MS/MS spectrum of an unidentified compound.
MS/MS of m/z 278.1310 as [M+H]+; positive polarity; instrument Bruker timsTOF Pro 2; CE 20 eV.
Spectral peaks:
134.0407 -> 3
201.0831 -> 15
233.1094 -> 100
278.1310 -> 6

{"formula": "C14H16FN3O2", "groups": "amide, methoxy, tertiary amine, nitrile, benzene ring, pyrrolidine, aryl fluoride", "smiles": "COC1CC(C(N)=O)N(Cc2ccc(C#N)cc2F)C1"}
